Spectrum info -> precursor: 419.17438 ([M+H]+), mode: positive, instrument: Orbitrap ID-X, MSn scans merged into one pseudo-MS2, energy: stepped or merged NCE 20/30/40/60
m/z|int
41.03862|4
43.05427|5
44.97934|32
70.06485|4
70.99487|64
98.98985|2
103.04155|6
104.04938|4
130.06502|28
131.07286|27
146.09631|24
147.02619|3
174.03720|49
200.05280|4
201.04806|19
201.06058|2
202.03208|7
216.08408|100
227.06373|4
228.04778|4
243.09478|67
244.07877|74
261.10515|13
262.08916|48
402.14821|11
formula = C20H26N4O4S
precursor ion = C20H27N4O4S+
class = Organic acids and derivatives > Carboxylic acids and derivatives > Amino acids, peptides, and analogues
smiles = CC(C)c1ccc(-c2nc(CC(=O)NC(CCCNC(N)=O)C(=O)O)cs2)cc1
name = (2R)-5-(carbamoylamino)-2-(2-{2-[4-(propan-2-yl)phenyl]-1,3-thiazol-4-yl}acetamido)pentanoic acid
